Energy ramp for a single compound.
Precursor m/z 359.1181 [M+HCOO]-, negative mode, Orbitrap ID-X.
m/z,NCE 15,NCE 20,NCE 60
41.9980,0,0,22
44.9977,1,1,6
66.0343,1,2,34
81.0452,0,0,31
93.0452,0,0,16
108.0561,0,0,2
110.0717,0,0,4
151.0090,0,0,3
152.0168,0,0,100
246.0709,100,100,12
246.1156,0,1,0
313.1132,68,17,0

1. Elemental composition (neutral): C16H18N4OS
2. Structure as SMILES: O=C(CC(c1ccsc1)n1cccc1)NCCc1cnc[nH]1
